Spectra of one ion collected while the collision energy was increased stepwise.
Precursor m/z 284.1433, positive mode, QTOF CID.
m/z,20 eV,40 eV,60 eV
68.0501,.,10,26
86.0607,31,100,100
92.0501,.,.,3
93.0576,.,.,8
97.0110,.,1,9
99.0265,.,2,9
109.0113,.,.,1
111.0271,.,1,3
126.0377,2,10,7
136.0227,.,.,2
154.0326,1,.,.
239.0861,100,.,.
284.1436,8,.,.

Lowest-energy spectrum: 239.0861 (C11H15N2O2S+) on top. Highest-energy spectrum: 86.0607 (C4H8NO+) on top.
Question: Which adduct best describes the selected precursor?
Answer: [M+H]+
Question: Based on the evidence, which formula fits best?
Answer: C13H21N3O2S
Question: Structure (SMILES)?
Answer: CN(C)C(CNC(=O)C1CC(O)CN1)c1cccs1
